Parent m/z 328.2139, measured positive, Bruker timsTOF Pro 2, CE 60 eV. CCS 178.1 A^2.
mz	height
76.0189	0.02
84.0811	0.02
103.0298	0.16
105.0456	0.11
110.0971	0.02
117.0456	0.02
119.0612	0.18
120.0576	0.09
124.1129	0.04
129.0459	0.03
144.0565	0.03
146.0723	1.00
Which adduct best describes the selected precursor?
[M+H]+
What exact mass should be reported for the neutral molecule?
327.2059
Precursor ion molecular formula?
C18H26N5O+
Label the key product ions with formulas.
146.0723 C8H8N3+, 120.0576 C6H6N3+, 119.0612 C7H7N2+, 105.0456 C6H5N2+, 103.0298 C6H3N2+
Composition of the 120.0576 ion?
C6H6N3+
m/z 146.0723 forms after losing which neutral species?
C10H18N2O
Molecular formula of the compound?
C18H25N5O
Hydrogen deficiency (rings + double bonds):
9
Predicted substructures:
amide, tertiary amine, nitrile, pyridine, pyrrolidine
SMILES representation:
CN(CC(=O)N1CCCC1C1CCCN1C)c1ccc(C#N)cn1
